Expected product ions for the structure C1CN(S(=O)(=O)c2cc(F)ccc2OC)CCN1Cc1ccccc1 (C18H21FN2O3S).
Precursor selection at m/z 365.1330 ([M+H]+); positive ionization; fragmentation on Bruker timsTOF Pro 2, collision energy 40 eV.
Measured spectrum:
MZ  Intensity  ion
83.060  5  C4H7N2+
91.054  100  C7H7+
134.097  16  C9H12N+
Ion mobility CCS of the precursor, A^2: 182.0
